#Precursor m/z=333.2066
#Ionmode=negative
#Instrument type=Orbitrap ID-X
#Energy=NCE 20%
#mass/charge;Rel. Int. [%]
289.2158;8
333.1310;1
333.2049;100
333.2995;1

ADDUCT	[M-H]-
FORMULA	C20H30O4
SMILES	CC1C2=CC(=O)OC2(O)CC2C1CCC1C(C)(C)CCC(O)C21C
